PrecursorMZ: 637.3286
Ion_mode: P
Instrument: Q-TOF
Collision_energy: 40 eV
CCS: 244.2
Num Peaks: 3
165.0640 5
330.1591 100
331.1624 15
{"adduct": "[2M+Na]+", "formula": "C16H22FN3O2", "precursor_ion": "C32H44F2N6NaO4+", "smiles": "CN(C)C(=O)CCNC(=O)N(Cc1ccccc1F)C1CC1"}
